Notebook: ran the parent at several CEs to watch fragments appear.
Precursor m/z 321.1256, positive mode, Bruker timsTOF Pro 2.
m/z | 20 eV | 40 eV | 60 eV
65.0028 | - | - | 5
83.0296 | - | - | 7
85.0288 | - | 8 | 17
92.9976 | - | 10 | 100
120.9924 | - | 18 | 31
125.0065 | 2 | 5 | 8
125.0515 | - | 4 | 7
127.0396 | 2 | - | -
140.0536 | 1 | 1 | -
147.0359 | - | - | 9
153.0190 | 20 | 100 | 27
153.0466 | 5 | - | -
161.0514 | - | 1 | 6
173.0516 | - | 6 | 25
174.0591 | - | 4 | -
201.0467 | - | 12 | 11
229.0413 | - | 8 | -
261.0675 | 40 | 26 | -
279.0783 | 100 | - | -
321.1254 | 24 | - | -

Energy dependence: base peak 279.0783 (C13H12FN2O4+) at low CE -> 92.9976 (C5HO2+) at high CE.
ADDUCT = [M+H]+
FORMULA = C16H17FN2O4
SMILES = c1(F)ccc(NC(=O)c2cc(C(=O)OC)co2)c(NC(C)C)c1
